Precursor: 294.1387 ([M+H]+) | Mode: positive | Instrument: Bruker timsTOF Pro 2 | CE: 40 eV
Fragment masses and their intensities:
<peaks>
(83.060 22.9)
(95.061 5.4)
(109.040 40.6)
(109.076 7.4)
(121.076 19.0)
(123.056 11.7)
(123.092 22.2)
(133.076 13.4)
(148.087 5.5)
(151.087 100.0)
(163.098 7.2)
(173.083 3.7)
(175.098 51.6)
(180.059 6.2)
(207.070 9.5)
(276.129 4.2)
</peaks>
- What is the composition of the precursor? C13H20N5OS+
- Propose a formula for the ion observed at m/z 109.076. C6H9N2+
- Provide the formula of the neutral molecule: C13H19N5OS
- Unsaturation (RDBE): 7
- Substructures: aniline nitrogen, imidazole
- Suggested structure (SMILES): CC(C)c1nsc(NC2CCOC2c2nccn2C)n1
